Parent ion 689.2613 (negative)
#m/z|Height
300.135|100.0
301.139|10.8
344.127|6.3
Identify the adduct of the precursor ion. [2M-H]-. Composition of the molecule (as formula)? C17H19N3O5. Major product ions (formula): 344.127 C17H18N3O5-; 300.135 C16H18N3O3-. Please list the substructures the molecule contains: carboxylic acid, amide, methoxy, benzene ring, morpholine, pyrazole. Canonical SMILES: COCC1CN(C(=O)c2cc(C(=O)O)nn2-c2ccccc2)CCO1. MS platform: Bruker timsTOF Pro 2. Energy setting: 40 eV. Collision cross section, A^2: 246.3.
